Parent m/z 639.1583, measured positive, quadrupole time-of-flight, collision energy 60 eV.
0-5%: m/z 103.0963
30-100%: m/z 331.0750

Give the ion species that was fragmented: [2M+Na]+
Exact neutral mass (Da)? 308.0840
Suggest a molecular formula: C14H14ClFN4O
Predicted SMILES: N1(C(=O)c2cc(Cl)ccc2F)CCCCC1c1nc[nH]n1
